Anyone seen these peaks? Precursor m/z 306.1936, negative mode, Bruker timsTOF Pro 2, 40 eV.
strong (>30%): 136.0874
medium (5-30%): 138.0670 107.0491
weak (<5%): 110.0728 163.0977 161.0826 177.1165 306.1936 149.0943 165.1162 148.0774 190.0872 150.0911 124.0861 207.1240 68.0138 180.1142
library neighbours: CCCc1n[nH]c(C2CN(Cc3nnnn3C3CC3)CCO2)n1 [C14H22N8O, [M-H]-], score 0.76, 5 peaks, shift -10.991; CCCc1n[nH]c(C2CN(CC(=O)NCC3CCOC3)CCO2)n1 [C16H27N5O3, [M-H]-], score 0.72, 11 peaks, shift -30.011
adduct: [M-H]-
candidate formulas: C15H25N5O2 (+0.2 ppm), C10H26ClN9 (+3.0 ppm), C12H26FN5O3 (-3.6 ppm), C14H29NO6 (+4.5 ppm), C15H30FNO2S (+8.9 ppm); 9 CHNOPSFCl formulas within 10 ppm
formula: C15H25N5O2
groups: amide, tertiary amine, morpholine, pyrrolidine
smiles: C(CC)c1n[nH]c(C2CN(CC(=O)N3CCCC3)CCO2)n1
